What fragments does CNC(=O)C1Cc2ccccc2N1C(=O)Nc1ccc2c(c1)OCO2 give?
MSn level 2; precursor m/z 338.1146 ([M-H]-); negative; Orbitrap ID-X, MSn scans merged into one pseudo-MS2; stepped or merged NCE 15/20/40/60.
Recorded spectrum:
58.0297:4[C2H4NO-] 116.0505:100[C8H6N-] 118.0662:9[C8H8N-] 141.0459:4[C9H5N2-] 144.0454:26[C9H6NO-] 157.0770:6[C10H9N2-] 158.0611:2[C10H8NO-] 173.0719:2[C10H9N2O-] 175.0873:63[C10H11N2O-] 201.0667:11[C11H9N2O2-]
